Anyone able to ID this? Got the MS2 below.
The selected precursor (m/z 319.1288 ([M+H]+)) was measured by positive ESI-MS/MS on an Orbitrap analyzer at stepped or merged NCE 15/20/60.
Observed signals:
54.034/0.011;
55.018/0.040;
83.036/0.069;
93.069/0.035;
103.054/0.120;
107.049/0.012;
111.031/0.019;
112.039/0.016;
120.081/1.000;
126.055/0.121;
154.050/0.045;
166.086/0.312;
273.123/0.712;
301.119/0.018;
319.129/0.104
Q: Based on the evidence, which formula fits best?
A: C16H18N2O5
Q: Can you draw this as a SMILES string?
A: COc1cc(CCC(=O)NC(Cc2ccccc2)C(=O)O)on1
